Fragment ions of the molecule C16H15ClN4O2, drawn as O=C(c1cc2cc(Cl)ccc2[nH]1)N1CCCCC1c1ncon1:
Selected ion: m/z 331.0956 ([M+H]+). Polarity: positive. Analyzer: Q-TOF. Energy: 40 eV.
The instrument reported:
178.006	99
154.098	18
150.011	23
123.000	9
84.081	100
82.066	2
